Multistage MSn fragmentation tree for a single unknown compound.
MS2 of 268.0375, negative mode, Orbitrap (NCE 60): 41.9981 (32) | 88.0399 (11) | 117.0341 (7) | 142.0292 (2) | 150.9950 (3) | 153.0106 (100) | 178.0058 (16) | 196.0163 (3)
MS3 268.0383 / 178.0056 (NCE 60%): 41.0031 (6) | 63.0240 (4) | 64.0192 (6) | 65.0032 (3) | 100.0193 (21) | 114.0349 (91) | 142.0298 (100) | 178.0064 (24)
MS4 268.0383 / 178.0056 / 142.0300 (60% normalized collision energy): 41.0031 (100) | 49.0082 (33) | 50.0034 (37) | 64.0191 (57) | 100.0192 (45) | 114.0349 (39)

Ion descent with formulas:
C12H11ClNO4-, minus C3H6O3 gives C9H5ClNO-, minus ClH gives C9H4NO-
1. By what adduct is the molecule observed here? [M-H]-
2. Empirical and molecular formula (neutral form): C12H12ClNO4
3. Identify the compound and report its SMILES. O=C(O)CCNC(=O)C1Cc2cc(Cl)ccc2O1
4. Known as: 3-[(5-chloro-2,3-dihydro-1-benzofuran-2-yl)formamido]propanoic acid
